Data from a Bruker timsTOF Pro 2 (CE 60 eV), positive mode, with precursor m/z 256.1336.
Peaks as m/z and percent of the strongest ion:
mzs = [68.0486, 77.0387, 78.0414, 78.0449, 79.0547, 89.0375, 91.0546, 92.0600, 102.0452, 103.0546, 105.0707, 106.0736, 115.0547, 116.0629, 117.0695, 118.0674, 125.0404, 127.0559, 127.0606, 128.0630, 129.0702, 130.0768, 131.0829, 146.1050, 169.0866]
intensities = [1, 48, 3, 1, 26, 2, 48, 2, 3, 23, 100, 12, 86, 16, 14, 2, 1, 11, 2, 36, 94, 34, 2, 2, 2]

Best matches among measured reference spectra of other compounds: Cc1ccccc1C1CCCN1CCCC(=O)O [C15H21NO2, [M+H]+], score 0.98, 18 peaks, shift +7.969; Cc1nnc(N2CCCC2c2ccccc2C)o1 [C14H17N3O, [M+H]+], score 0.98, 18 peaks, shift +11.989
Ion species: [M+H-H2O]+
Anyone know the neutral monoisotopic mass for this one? 273.1365
Candidate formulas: C16H19NO3 (+1.4 ppm), C11H22F3NOS (-1.9 ppm), C14H21F2NS (+2.2 ppm), C13H20FNO4 (-2.7 ppm), C9H16FN7O2 (+7.1 ppm); 13 CHNOPSFCl formulas within 10 ppm
Predicted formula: C16H19NO3
Interpreted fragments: 129.0702 C10H9+, 128.0630 C10H8+, 115.0547 C9H7+, 105.0707 C8H9+, 103.0546 C8H7+, 91.0546 C7H7+, 79.0547 C6H7+, 77.0387 C6H5+
Please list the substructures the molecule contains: carboxylic acid; amide; benzene ring; pyrrolidine
Structure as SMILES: Cc1ccccc1C1CCCN1C(=O)C1CC1C(=O)O
